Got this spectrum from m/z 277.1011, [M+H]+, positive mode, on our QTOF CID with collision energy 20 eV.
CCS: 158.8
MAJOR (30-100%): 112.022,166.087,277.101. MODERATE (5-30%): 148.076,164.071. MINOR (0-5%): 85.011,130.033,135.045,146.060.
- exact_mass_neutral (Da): 276.0932
- Proposed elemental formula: C14H16N2O2S
- Any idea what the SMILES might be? Cc1ncsc1CN(C)Cc1ccccc1C(=O)O
